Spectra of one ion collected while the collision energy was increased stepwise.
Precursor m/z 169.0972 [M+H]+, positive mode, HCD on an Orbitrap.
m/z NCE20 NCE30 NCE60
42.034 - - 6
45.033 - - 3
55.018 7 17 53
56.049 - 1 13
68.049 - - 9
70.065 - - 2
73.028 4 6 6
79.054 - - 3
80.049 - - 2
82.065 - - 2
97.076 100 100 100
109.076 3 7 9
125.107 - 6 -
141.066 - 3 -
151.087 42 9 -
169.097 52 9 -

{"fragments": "151.087 C8H11N2O+; 97.076 C5H9N2+; 55.018 C3H3O+", "formula": "C8H12N2O2", "smiles": "Cc1cc(C)n(CCC(=O)O)n1", "name": "3-(3,5-dimethyl-1H-pyrazol-1-yl)propanoic acid"}
